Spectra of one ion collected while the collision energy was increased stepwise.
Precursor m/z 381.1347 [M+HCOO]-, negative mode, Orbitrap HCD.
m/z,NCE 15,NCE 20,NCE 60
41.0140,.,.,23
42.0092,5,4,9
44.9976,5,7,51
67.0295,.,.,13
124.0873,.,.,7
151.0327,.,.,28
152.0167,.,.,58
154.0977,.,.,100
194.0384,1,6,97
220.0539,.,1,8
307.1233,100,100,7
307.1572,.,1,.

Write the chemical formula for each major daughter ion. 152.0167 C7H6NOS-, 67.0295 C3H3N2-. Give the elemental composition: C14H20N6O2S. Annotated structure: Cc1sc(-n2cnnn2)c(C(=O)NCCN2CCOCC2)c1C.
